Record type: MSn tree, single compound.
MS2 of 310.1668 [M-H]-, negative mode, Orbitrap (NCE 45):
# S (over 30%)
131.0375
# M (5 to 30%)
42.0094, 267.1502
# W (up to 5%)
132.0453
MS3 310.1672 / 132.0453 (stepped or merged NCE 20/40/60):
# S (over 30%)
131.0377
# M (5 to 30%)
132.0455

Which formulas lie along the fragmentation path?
C17H20N5O-, minus C9H14N4 gives C8H6NO-
1. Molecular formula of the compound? C17H21N5O
2. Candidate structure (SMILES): O=C(Nc1ccccc1-c1nn[nH]n1)C1CCC(C2CC2)CC1
